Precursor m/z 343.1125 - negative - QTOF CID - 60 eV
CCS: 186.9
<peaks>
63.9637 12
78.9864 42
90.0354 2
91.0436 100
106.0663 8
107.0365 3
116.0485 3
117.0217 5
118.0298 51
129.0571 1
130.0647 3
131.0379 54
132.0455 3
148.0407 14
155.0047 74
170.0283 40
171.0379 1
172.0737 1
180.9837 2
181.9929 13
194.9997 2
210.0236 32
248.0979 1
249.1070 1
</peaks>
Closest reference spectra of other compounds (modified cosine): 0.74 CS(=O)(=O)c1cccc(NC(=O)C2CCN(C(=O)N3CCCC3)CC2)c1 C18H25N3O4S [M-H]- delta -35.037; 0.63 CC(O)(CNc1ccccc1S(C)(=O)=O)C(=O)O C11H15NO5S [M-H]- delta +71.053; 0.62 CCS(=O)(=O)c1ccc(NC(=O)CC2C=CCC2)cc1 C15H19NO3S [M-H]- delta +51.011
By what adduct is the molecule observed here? [M-H]-
What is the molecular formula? C18H20N2O3S
Annotate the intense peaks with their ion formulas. 155.0047 C6H5NO2S-, 131.0379 C8H5NO-, 91.0436 C6H5N-
Which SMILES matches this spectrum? c1cc(NC(=O)CN2c3ccccc3CC2C)cc(S(C)(=O)=O)c1
